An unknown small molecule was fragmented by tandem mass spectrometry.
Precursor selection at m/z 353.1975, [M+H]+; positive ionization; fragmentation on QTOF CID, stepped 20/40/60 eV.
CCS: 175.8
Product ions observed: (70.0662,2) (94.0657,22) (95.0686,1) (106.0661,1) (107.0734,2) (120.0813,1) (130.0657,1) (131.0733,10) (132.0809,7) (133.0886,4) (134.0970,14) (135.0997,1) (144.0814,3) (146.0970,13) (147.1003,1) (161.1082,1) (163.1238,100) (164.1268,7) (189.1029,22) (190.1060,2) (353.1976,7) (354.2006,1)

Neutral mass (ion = [M+H]+): 353.1975 - 1.0073 = 352.1902 Da.
39 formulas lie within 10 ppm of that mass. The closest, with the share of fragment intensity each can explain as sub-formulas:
C20H24N4O2 +0.8 ppm, 96%
C17H25FN4O3 -2.4 ppm, 96%
C17H28N4O2S -8.7 ppm, 96%
Parsimony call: C20H24N4O2 (+0.8 ppm, RDBE 11) beats C17H25FN4O3, which covers the fragments equally but needs more heteroatom kinds.
Reading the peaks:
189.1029 C11H13N2O+, loss of C9H12N2O
163.1238 C10H15N2+, loss of C10H10N2O2
146.0970 C10H12N+, loss of C10H13N3O2
134.0970 C9H12N+, loss of C11H13N3O2
94.0657 C6H8N+, loss of C14H17N3O2
Output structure N1(C(=O)NCCc2cccc(C(N)=O)c2)CCCC1c1cccc(C)n1, formula C20H24N4O2.
